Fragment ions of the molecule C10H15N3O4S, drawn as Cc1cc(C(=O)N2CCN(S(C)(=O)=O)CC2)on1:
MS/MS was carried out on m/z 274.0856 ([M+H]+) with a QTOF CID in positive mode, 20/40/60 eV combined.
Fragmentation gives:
tall: 82.0288 110.0238 274.0858 | medium: 68.0495 113.0709 153.0661 191.0491 | short: 195.1006
